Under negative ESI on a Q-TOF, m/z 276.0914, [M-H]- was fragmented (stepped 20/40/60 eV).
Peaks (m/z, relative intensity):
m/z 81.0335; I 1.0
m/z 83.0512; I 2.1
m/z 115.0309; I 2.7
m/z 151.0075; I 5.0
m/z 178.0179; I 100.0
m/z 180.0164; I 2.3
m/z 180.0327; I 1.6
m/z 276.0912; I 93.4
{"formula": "C14H16ClN3O", "smiles": "OC1CCCC1CNc1ccc2cc(Cl)cnc2n1"}
